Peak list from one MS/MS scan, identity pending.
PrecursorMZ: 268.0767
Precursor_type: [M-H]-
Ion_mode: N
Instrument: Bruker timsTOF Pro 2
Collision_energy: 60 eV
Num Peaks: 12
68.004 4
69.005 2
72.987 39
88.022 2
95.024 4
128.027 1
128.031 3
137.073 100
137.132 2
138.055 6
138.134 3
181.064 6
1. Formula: C11H15N3O3S
2. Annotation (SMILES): CCc1nnc(NC(=O)C2CCC(C(=O)O)C2)s1
